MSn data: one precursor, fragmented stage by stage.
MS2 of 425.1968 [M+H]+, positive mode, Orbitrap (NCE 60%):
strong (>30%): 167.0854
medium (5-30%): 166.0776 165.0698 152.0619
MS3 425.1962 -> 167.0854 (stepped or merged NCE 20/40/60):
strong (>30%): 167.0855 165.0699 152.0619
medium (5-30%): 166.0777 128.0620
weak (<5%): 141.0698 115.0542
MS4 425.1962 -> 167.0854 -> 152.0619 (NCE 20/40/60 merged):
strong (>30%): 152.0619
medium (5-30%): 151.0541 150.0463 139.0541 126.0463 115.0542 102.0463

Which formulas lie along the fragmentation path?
C26H25N4O2+ -(C13H14N4O2)-> C13H11+ -(CH3)-> C12H8+
{"formula": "C26H24N4O2", "smiles": "O=C(c1n[nH]c(=O)c2ccccc12)N1CCN(C(c2ccccc2)c2ccccc2)CC1", "name": "4-{[4-(diphenylmethyl)piperazin-1-yl]carbonyl}phthalazin-1(2H)-one"}
